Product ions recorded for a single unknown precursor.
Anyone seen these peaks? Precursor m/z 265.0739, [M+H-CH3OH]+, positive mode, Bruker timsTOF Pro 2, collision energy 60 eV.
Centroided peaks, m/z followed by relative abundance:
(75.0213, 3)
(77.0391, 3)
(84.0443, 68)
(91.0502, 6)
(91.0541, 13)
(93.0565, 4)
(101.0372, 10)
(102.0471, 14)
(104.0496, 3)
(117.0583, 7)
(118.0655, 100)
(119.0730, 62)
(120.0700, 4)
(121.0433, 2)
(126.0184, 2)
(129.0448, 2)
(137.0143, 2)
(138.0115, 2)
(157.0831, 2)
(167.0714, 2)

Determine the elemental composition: C14H17ClN2O3. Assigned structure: c1ccc(C(CNC(=O)C2CCC(=O)N2)OC)cc1Cl.
